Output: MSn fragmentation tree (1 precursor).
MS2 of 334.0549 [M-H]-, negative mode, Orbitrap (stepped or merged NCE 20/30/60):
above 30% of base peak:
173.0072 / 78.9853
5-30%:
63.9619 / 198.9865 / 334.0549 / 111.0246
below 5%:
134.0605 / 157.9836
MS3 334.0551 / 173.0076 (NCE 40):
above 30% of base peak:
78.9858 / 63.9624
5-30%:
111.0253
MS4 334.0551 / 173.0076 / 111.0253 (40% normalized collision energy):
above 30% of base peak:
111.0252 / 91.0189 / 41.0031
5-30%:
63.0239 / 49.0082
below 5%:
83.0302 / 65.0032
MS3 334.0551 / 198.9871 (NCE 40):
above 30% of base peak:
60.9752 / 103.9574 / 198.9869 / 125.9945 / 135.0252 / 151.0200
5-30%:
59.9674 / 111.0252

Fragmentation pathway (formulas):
C16H13FNO4S-, minus C9H7NO2 gives C7H6FO2S-, minus CH2OS gives C6H4FO-
C16H13FNO4S-, minus C8H9NO gives C8H4FO3S-
- Formula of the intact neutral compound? C16H14FNO4S
- What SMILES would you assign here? CC(=O)c1cccc(NC(=O)CS(=O)(=O)c2ccc(F)cc2)c1
